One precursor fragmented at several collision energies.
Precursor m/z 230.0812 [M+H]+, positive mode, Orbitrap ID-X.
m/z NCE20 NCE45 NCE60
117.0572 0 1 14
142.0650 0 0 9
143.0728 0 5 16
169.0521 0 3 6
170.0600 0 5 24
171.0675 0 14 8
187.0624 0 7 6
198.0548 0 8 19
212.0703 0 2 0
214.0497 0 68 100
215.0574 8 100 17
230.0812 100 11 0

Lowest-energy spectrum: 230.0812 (C13H12NO3+) on top. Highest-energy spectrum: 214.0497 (C12H8NO3+) on top.
Write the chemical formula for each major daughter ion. 215.0574 C12H9NO3+; 214.0497 C12H8NO3+; 198.0548 C12H8NO2+; 171.0675 C11H9NO+; 170.0600 C11H8NO+; 143.0728 C10H9N+
Formula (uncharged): C13H11NO3
Inferred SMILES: COc1ccc(C(=O)O)cc1-c1ccccn1
Identify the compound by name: 4-methoxy-3-(pyridin-2-yl)benzoic acid
